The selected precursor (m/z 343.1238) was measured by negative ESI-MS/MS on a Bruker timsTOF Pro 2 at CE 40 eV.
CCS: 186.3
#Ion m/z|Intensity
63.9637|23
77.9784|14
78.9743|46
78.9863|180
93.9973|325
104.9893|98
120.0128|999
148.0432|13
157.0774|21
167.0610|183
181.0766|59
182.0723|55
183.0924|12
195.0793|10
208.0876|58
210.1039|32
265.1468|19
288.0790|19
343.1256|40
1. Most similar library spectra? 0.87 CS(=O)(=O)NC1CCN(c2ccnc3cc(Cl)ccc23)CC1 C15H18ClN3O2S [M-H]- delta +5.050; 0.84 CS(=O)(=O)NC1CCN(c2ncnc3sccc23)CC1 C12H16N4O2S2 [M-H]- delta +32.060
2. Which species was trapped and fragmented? [M-H]-
3. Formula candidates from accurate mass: C17H20N4O2S (+1.1 ppm), C24H21Cl (-6.1 ppm), C13H26ClFN2O3S (-7.5 ppm); 71 CHNOPSFCl formulas within 10 ppm
4. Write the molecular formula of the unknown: C17H20N4O2S
5. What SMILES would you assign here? Cc1cccc2c(N3CCC(NS(C)(=O)=O)CC3)c(C#N)cnc12
6. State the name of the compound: N-[1-(3-cyano-8-methylquinolin-4-yl)piperidin-4-yl]methanesulfonamide
